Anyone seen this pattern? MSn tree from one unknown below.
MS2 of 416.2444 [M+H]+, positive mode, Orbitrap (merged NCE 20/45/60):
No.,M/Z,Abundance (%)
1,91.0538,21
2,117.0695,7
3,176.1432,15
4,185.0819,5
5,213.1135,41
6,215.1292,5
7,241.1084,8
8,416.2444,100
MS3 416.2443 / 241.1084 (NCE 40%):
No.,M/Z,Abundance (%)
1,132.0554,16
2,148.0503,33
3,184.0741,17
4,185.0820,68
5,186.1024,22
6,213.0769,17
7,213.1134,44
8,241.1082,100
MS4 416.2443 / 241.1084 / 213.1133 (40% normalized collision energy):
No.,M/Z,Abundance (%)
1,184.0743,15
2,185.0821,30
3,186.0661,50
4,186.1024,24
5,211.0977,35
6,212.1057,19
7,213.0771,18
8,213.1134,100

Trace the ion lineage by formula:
C25H30N5O+, minus C12H17N gives C13H13N4O+, minus CO gives C12H13N4+
Q: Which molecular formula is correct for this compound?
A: C25H29N5O
Q: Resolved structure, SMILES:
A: O=C(C1CCCN(c2cnc3nccnc3c2)C1)N1CCC(Cc2ccccc2)CC1
Q: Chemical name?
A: 3-(4-BENZYLPIPERIDINE-1-CARBONYL)-1-{PYRIDO[2,3-B]PYRAZIN-7-YL}PIPERIDINE
